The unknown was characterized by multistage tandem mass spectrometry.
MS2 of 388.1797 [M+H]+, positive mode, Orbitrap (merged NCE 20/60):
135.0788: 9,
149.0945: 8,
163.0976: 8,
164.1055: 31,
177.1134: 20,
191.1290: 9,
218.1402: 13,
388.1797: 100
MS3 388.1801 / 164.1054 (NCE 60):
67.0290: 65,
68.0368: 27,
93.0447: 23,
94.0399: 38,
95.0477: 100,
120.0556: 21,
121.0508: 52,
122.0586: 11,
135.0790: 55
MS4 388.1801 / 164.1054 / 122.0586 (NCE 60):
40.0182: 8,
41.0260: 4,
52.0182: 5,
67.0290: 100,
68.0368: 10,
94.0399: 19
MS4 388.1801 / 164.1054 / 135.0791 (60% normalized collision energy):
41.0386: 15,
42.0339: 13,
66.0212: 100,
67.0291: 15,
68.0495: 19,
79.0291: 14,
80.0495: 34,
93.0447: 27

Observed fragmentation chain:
C19H26N5O2S+, minus C11H14NO2S gives C8H12N4+, minus C3H6 gives C5H6N4+
C19H26N5O2S+, minus C11H14NO2S gives C8H12N4+, minus CH3N gives C7H9N3+
1. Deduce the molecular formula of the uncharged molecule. C19H25N5O2S
2. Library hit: 1-(3,4-DIMETHYLBENZENESULFONYL)-4-{2-METHYL-2H,3H-IMIDAZO[1,2-C]PYRIMIDIN-7-YL}PIPERAZINE
3. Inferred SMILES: Cc1ccc(S(=O)(=O)N2CCN(C3=CC4=NC(C)CN4C=N3)CC2)cc1C
